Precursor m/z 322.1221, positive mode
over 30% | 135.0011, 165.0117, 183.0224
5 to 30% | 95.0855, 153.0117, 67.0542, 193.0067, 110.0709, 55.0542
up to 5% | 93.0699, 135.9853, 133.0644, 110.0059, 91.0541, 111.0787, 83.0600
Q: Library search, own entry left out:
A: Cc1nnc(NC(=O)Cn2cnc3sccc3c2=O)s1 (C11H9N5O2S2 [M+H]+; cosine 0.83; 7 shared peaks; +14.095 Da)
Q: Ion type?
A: [M+H]+
Q: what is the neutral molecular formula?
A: C15H19N3O3S
Q: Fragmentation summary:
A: 165.0117 C7H5N2OS+; 135.0011 C6H3N2S+; 95.0855 C7H11+
Q: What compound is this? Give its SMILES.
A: O=C(Cn1cnc2sccc2c1=O)NCC1(O)CCCCC1
Q: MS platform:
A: Orbitrap ID-X
Q: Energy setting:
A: NCE 60%
